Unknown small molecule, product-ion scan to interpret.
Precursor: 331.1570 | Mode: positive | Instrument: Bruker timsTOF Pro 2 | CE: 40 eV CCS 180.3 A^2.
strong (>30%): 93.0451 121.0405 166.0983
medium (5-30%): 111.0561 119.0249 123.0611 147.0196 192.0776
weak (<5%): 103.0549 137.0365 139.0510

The [M+H]+ assignment implies a neutral mass of 331.1570 - 1.0073 = 330.1497 Da.
Mass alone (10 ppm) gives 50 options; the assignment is C17H19FN4O2, error +1.6 ppm, RDBE 10.
Can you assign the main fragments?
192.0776 C9H10N3O2+, loss of C8H10FN
147.0196 C7H3N2O2+, loss of C10H17FN2
123.0611 C8H8F+, loss of C9H12N4O2
93.0451 C5H5N2+, loss of C12H15FN2O2
Give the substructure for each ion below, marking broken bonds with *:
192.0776 *C(=O)Nc1ccnc(C(=O)N(C)C)c1
147.0196 *C(=O)Nc1ccnc(C(*)=O)c1
123.0611 *C(C)c1ccc(F)cc1
93.0451 *Nc1ccnc(*)c1
What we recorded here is 4-({[(1R)-1-(4-fluorophenyl)ethyl]carbamoyl}amino)-N,N-dimethylpyridine-2-carboxamide, with formula C17H19FN4O2 and SMILES c1(F)ccc(C(C)NC(=O)Nc2ccnc(C(=O)N(C)C)c2)cc1.
